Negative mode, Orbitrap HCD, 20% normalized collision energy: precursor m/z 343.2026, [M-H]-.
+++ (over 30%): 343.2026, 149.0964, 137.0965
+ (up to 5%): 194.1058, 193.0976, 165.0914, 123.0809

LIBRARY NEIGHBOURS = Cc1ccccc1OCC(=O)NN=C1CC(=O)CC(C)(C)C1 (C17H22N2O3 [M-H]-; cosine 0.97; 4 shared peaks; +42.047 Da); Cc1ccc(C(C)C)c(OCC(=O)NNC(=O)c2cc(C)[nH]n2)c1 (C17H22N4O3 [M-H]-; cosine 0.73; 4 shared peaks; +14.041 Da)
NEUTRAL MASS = 344.2100
FORMULA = C20H28N2O3
NAME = N'-[(1Z)-3,3-dimethyl-5-oxocyclohexylidene]-2-[5-methyl-2-(propan-2-yl)phenoxy]acetohydrazide
SMILES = Cc1ccc(C(C)C)c(OCC(=O)NN=C2CC(=O)CC(C)(C)C2)c1
